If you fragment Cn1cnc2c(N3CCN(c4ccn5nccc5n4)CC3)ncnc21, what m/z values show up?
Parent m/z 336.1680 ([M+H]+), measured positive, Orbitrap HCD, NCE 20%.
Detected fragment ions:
#mass	Height	assignment
336.168	100	C16H18N9+
161.082	21	C8H9N4+
176.093	17	C8H10N5+
187.098	2	C10H11N4+
